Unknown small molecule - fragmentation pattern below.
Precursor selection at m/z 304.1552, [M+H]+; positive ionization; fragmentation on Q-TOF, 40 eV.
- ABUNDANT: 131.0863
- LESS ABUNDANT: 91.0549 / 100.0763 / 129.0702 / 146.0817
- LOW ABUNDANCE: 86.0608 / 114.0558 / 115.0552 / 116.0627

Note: [M+H]+ assumed; M = 304.1552 - 1.0073 = 303.1479 Da.
There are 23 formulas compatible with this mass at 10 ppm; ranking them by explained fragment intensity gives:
C17H21NO4 +2.9 ppm, 100%
C11H22N5O3P +6.3 ppm, 96%
C10H18FN7O3 +7.9 ppm, 96%
C15H18FN5O -5.3 ppm, 95%
Best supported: C17H21NO4, mass error +2.9 ppm, RDBE 8.
Here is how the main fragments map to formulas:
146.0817 C6H12NO3+, loss of C11H10O
131.0863 C10H11+, loss of C7H11NO4
129.0702 C10H9+, loss of C7H13NO4
116.0627 C9H8+, loss of C8H14NO4
100.0763 C5H10NO+, loss of C12H12O3
91.0549 C7H7+, loss of C10H15NO4; benzyl/tropylium
ID: COC1(C(=O)O)CCN(C(=O)C2CCc3ccccc3C2)C1  FORMULA: C17H21NO4
Be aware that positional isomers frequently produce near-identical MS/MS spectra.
